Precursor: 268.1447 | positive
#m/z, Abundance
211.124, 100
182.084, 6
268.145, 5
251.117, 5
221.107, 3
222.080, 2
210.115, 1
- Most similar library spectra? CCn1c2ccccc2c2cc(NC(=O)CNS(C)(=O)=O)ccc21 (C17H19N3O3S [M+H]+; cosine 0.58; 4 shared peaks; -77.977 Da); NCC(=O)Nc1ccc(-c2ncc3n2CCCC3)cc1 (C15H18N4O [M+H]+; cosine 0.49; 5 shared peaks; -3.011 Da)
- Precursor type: [M+H]+
- Formulas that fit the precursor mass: C16H17N3O (+1.0 ppm), C13H18FN3O2 (-3.3 ppm), C8H21N5O3S (+3.4 ppm), C11H23FNO3P (-9.5 ppm), C9H22N3O4P (+9.8 ppm); 12 CHNOPSFCl formulas within 10 ppm
- Formula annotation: C16H17N3O
- Give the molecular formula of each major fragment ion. 251.117 C16H15N2O+, 221.107 C15H13N2+, 211.124 C14H15N2+, 182.084 C12H10N2+
- Proposed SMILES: c1(NC(=O)CN)ccc2c(c1)c1ccccc1n2CC
- Instrument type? Bruker timsTOF Pro 2
- Energy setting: 20 eV
- Collision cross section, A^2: 172.3
